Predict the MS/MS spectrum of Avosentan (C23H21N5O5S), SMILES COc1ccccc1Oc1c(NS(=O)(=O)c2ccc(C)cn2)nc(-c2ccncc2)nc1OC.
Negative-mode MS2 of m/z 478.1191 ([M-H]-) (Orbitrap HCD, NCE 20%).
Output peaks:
478.117 ... 100
156.012 ... 14
